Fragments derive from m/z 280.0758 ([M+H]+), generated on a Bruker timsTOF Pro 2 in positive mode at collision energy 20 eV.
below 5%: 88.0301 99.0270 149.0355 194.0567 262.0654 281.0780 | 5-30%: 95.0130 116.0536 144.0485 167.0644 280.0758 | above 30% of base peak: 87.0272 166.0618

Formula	C12H13N3O3S
Smiles	O=C(NCc1noc(-c2ccco2)n1)C1CCCS1
